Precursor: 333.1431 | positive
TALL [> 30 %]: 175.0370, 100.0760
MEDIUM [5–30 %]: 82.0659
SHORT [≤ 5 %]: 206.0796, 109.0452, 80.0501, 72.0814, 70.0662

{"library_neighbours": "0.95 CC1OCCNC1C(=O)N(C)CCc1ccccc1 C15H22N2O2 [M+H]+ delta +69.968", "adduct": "[M+H]+", "formula": "C15H19F3N2O3", "fragments": "206.0796 C9H11F3NO+; 175.0370 C8H6F3O+; 100.0760 C5H10NO+; 82.0659 C5H8N+; 72.0814 C4H10N+", "rdbe": "6", "groups": "amide; secondary amine; benzene ring; morpholine; trifluoromethyl", "smiles": "C1(C)OCCNC1C(=O)N(C)Cc1cccc(OC(F)(F)F)c1", "instrument": "Bruker timsTOF Pro 2", "collision_energy": "40 eV", "ccs": "166.2"}
